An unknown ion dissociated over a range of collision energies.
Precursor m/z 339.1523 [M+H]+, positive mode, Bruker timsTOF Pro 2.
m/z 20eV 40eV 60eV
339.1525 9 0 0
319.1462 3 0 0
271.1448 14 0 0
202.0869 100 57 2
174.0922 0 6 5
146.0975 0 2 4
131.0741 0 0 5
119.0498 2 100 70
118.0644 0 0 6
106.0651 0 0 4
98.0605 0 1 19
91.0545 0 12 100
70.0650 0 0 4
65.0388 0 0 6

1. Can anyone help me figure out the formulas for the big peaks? 98.0605 C5H8NO+; 91.0545 C7H7+
2. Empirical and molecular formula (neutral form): C17H20F2N2O3
3. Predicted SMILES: O=C1CCCN1Cc1cccc(C(=O)N2CCC(OC(F)F)C2)c1
